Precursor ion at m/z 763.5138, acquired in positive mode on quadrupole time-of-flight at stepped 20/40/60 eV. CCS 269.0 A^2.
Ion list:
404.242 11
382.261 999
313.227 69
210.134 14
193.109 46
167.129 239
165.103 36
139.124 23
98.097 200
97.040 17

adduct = [2M+H]+
neutral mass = 381.2529
formula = C22H31N5O
precursor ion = C44H63N10O2+
fragments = 382.261 C22H32N5O+, 313.227 C20H29N2O+, 193.109 C9H13N4O+, 167.129 C8H15N4+, 165.103 C9H13N2O+, 98.097 C6H12N+
groups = urea; benzene ring; piperidine
smiles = O=C(NCC1(Cc2ccccc2)CCCC1)N1CCC(Cn2ccnn2)CC1
